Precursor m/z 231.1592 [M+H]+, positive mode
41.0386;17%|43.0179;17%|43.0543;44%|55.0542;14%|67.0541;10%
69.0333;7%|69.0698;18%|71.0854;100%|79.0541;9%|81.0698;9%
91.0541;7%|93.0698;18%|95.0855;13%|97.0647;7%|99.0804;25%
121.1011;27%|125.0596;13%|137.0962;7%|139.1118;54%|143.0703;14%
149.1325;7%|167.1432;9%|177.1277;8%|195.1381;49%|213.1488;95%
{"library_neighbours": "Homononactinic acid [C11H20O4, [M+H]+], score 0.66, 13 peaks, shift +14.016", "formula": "C12H22O4", "fragments": "213.1488 C12H21O3+; 195.1381 C12H19O2+; 139.1118 C9H15O+; 71.0854 C5H11+; 43.0543 C3H7+", "class": "Oxolanes", "smiles": "CC(C(O)CC)C1CCC(C(C)C(=O)O)O1", "instrument": "Orbitrap ID-X, MSn scans merged into one pseudo-MS2", "collision_energy": "stepped or merged NCE 15/20/40/60"}
